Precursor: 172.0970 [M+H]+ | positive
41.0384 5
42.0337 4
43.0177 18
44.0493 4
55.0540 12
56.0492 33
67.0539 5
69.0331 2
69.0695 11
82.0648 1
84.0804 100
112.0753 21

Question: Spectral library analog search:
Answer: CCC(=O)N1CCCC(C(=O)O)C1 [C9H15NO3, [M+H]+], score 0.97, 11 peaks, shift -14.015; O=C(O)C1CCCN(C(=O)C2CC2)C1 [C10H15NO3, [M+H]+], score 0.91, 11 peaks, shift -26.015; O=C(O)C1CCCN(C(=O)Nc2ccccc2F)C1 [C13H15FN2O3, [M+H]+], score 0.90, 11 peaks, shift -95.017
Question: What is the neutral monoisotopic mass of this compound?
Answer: 171.0895
Question: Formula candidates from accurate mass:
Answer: C8H13NO3 (+1.1 ppm)
Question: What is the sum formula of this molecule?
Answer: C8H13NO3
Question: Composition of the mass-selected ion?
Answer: C8H14NO3+
Question: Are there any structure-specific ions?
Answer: 84.0804 = tetrahydropyridinium (piperidine type)
Question: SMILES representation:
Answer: CC(=O)N1CCCC(C(=O)O)C1
Question: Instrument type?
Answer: Orbitrap ID-X
Question: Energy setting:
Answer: NCE 60%
